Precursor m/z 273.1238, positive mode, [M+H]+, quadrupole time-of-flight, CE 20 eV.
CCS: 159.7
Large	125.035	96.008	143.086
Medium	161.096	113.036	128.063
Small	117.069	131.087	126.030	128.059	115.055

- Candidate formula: C15H16N2O3
- Identity: N-{[(2S,3R)-2-phenyloxolan-3-yl]methyl}-1,3-oxazole-4-carboxamide
- Deduced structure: O=C(NCC1CCOC1c1ccccc1)c1cocn1
